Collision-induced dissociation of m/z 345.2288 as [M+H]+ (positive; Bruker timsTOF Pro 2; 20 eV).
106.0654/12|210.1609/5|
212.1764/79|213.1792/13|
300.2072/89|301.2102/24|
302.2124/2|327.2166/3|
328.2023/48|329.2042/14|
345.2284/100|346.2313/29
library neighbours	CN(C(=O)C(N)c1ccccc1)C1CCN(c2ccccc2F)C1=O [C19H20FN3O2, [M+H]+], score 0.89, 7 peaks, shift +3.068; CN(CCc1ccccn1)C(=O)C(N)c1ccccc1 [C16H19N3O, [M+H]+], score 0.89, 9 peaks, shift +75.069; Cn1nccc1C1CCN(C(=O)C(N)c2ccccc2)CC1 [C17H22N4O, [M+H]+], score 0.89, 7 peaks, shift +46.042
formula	C19H28N4O2
neutral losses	H3N (ammonia) to 328.2023; CH3NO (formamide (or NH3 + CO)) to 300.2072
smiles	CN1CCN(C(=O)C2CCCN(C(=O)C(N)c3ccccc3)C2)CC1
name	2-amino-1-[3-(4-methylpiperazine-1-carbonyl)piperidin-1-yl]-2-phenylethan-1-one
